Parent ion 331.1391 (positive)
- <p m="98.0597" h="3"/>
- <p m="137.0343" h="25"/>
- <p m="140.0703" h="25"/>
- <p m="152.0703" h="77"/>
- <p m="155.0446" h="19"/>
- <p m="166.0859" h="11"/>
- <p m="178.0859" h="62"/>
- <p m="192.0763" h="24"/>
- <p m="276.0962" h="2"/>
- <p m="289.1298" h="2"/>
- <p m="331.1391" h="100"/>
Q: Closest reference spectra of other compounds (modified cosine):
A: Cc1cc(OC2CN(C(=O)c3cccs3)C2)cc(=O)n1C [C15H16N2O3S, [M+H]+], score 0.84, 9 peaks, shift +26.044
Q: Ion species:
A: [M+H]+
Q: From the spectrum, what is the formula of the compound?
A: C16H18N4O4
Q: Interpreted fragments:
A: 178.0859 C10H12NO2+; 152.0703 C8H10NO2+; 137.0343 C6H5N2O2+
Q: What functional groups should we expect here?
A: amide, pyridine
Q: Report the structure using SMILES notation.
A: Cc1cc(OC2CN(C(=O)c3ccc(=O)n(C)n3)C2)cc(=O)n1C
Q: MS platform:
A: Orbitrap ID-X
Q: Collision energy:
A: NCE 20
